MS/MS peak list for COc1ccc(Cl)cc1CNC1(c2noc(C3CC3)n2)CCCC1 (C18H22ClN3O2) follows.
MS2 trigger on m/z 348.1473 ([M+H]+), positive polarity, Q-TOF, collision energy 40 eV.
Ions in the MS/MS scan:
238.0999:2 (C13H17ClNO+)
155.0264:100 (C8H8ClO+)
153.0221:3
127.0314:13 (C7H8Cl+)
125.0158:68 (C7H6Cl+)
109.0767:3 (C6H9N2+)
91.0549:6 (C7H7+)
89.0394:4 (C7H5+)
